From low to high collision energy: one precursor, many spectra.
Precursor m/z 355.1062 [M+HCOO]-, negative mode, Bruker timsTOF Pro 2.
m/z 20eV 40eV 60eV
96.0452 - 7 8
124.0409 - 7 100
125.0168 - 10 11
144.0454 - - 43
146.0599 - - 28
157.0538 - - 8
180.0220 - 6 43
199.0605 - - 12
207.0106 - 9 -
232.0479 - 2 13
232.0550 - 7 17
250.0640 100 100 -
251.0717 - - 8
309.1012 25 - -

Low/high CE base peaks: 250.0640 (C13H13ClNO2-) / 124.0409 (C6H6NO2-).
Q: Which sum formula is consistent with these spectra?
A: C15H19ClN2O3
Q: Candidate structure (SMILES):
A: Cc1c(Cl)cccc1C(=O)N1CCCC(O)(CC(N)=O)C1
